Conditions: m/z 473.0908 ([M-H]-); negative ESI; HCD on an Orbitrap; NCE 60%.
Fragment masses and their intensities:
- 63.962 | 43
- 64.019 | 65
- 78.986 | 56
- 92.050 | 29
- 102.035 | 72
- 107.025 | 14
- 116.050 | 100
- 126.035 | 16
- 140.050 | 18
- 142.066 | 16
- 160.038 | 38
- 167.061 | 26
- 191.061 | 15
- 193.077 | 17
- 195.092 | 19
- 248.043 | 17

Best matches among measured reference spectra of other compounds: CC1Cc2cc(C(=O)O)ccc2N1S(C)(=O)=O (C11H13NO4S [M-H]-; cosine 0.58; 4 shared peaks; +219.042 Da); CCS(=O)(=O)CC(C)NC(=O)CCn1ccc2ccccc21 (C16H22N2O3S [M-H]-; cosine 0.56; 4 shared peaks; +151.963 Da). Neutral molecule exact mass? 474.0973. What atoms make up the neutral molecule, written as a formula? C22H17F3N4O3S. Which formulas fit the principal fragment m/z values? 116.050 C8H6N-; 102.035 C7H4N-; 78.986 CH3O2S-; 64.019 C4H2N-; 63.962 O2S-. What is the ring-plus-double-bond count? 15.
